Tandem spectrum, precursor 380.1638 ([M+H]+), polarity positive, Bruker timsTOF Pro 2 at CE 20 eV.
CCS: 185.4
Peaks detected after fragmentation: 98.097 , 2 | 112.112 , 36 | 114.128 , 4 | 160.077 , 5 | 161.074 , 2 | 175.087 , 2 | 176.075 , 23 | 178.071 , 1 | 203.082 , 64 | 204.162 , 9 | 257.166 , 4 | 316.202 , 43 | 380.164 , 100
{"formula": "C18H25N3O4S", "smiles": "CC1CC(C)CN(S(=O)(=O)Nc2ccc(C3CC(=O)NC(=O)C3)cc2)C1"}
